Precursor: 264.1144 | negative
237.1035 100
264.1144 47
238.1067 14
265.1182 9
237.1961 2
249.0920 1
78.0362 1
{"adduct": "[M-H]-", "candidate_formulas": "C16H15N3O (+0.6 ppm), C8H16F5N3O (+1.2 ppm), C8H19N5O3S (+3.1 ppm), C14H20NO2P (-5.6 ppm); 13 CHNOPSFCl formulas within 10 ppm", "formula": "C16H15N3O", "precursor_ion": "C16H14N3O-", "smiles": "c1cc(C(C)(C)C#N)ccc1NC(=O)c1ccncc1", "name": "N-[4-(1-cyano-1-methylethyl)phenyl]pyridine-4-carboxamide", "instrument": "Bruker timsTOF Pro 2", "collision_energy": "20 eV", "ccs": "169.4"}
